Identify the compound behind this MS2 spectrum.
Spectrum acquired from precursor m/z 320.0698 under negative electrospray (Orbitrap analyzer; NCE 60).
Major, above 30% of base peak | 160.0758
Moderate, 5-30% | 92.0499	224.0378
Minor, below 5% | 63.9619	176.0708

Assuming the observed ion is [M-H]-, M is 320.0698 + 1.0073 = 321.0771 Da.
Accurate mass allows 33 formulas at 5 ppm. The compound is C14H15N3O4S (-3.9 ppm, 9 rings plus double bonds).
Peak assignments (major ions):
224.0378 C10H10NO3S-, loss of C4H4N2O
160.0758 C10H10NO-, loss of C4H4N2O3S
92.0499 C6H6N-, loss of C8H8N2O4S
Fragment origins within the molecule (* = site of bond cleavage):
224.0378 *S(=O)(=O)c1ccc(NC(=O)C2CC2)cc1
160.0758 *c1ccc(NC(=O)C2CC2)cc1
92.0499 *Nc1ccc(*)cc1
Note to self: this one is Cc1cc(NS(=O)(=O)c2ccc(NC(=O)C3CC3)cc2)no1, C14H15N3O4S.
